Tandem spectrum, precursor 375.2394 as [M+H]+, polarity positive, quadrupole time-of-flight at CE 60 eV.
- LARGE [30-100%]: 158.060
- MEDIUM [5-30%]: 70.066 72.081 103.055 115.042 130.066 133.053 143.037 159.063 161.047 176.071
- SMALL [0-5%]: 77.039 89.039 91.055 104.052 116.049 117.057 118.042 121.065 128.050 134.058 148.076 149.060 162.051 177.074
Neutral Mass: 374.2318
Candidate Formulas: C20H30N4O3 (+0.9 ppm), C14H31N8O2P (+3.6 ppm), C18H29F3N4O (+7.4 ppm), C16H34N6S2 (+9.3 ppm); 32 CHNOPSFCl formulas within 10 ppm
Formula: C20H30N4O3
Fragments: 176.071 C10H10NO2+; 158.060 C10H8NO+; 130.066 C9H8N+; 72.081 C4H10N+; 70.066 C4H8N+
Diagnostic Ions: 70.066 = pyrrolinium (proline/pyrrolidine immonium)
Smiles: C(CNC(=O)N1CCCC1C(=O)NC)(c1cccc(OC)c1)N1CCCC1
Name: N1-[2-(3-methoxyphenyl)-2-(pyrrolidin-1-yl)ethyl]-N2-methylpyrrolidine-1,2-dicarboxamide
